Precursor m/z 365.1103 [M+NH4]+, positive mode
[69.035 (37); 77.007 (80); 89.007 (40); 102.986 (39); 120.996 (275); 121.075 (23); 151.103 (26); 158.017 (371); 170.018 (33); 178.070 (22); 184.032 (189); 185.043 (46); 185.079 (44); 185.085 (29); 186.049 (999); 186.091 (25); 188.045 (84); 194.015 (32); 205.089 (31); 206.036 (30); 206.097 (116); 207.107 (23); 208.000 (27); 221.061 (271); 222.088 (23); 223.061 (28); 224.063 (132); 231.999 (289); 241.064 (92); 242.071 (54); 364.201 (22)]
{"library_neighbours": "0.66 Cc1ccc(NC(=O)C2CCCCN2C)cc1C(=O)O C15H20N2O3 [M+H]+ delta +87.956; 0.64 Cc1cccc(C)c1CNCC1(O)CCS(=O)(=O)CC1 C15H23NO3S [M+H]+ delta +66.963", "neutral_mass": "347.0758", "formula": "C15H19ClFNO3S", "smiles": "CC(C)S(=O)(=O)C(C)C(=O)N1CCCc2cc(Cl)cc(F)c21", "instrument": "Bruker timsTOF Pro 2", "collision_energy": "40 eV", "ccs": "266.8"}
